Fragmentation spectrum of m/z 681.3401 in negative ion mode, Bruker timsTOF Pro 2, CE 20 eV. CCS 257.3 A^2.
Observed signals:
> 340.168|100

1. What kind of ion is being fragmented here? [2M-H]-
2. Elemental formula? C19H23N3O3
3. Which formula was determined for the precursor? C38H45N6O6-
